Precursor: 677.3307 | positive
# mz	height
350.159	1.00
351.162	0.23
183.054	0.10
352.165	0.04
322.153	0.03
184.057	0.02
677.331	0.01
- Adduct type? [2M+Na]+
- Exact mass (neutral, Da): 327.1695
- Formula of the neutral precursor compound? C17H21N5O2
- PRECURSOR_FORMULA: C34H42N10NaO4+
- Determine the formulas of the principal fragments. 350.159 C17H21N5NaO2+
- Molecule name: 3-cyclopropyl-3-methyl-4-{1-[(pyridin-2-yl)methyl]-1H-1,2,3-triazole-4-carbonyl}morpholine
- Top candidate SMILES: CC1(C2CC2)COCCN1C(=O)c1cn(Cc2ccccn2)nn1
- Instrument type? Bruker timsTOF Pro 2
- CE: stepped 20/40/60 eV
- CCS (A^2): 271.9
